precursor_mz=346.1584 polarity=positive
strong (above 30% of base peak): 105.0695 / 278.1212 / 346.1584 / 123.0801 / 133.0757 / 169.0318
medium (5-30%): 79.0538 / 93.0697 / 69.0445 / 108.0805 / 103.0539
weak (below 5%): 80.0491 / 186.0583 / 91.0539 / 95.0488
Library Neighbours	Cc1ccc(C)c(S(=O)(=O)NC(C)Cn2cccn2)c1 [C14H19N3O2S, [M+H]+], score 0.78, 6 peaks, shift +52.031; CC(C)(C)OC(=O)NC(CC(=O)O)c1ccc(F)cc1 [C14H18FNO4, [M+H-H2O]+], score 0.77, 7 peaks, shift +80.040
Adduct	[M+H]+
Formula	C18H23N3O2S
Fragments	278.1212 C15H20NO2S+; 169.0318 C8H9O2S+; 133.0757 C8H9N2+; 105.0695 C8H9+; 79.0538 C6H7+
Groups	sulfonamide; benzene ring; piperidine; pyrrolidine; imidazole
Smiles	Cc1ccc(S(=O)(=O)N2C3CCC2CC(n2ccnc2)C3)c(C)c1
Instrument	Orbitrap ID-X
Collision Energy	NCE 20/30/60 merged
